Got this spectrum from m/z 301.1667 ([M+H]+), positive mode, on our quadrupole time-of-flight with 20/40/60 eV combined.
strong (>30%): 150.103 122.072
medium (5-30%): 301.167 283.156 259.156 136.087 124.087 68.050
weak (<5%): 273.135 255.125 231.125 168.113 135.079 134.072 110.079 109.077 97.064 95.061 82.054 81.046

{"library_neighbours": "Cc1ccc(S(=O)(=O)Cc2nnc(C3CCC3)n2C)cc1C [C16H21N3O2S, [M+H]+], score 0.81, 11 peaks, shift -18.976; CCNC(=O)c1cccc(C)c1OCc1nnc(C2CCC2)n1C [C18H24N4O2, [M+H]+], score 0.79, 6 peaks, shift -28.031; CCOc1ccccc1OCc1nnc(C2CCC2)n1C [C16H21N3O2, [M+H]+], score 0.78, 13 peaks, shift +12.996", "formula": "C16H20N4O2", "neutral_losses": "C2H2O (ketene) to 259.156", "smiles": "CC(=O)Nc1ccccc1OCc1nnc(C2CCC2)n1C", "name": "N-{2-[(5-cyclobutyl-4-methyl-4H-1,2,4-triazol-3-yl)methoxy]phenyl}acetamide"}
